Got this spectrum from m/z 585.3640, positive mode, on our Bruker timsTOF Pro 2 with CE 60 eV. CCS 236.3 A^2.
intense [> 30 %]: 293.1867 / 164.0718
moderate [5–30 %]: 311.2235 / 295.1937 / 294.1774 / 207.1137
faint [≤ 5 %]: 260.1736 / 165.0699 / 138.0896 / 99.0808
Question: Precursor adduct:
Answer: [2M+H]+
Question: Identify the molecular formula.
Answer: C16H24N2O3
Question: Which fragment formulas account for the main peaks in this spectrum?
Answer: 293.1867 C16H25N2O3+, 207.1137 C11H15N2O2+, 164.0718 C9H10NO2+
Question: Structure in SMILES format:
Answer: CC(C)c1cc(C(=O)N(C)CC2CCCOC2)cc(O)n1
